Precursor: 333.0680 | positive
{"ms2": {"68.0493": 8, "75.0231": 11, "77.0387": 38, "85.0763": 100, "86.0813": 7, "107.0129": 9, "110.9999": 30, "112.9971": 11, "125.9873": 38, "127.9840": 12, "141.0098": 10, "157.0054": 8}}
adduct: [M+H]+
candidate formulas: C10H15ClF6O3 (-2.0 ppm), C13H17ClN2O4S (+2.9 ppm), C10H13ClN6O5 (-8.6 ppm), C10H17FO9S (+9.0 ppm), C9H19ClFN4O2PS (-9.5 ppm); 103 CHNOPSFCl formulas within 10 ppm
formula: C13H17ClN2O4S
precursor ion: C13H18ClN2O4S+
fragments: 141.0098 C7H6ClO+; 110.9999 C6H4Cl+; 85.0763 C4H9N2+; 77.0387 C6H5+; 75.0231 C6H3+
diagnostic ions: 77.0387 = phenyl
groups: amide; methoxy; sulfonamide; benzene ring; piperazine; aryl chloride
smiles: COc1cc(S(=O)(=O)N2CCN(C(C)=O)CC2)ccc1Cl
instrument: Bruker timsTOF Pro 2
collision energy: 60 eV
ccs: 175.9
